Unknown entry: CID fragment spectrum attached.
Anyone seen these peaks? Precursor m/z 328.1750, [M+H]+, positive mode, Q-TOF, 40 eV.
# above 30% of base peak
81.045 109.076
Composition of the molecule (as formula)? C15H20F3N5. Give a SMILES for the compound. CCn1cc(CN2CCCC(c3ncc(C(F)(F)F)[nH]3)C2)cn1. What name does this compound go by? 1-[(1-ethyl-1H-pyrazol-4-yl)methyl]-3-[5-(trifluoromethyl)-1H-imidazol-2-yl]piperidine.
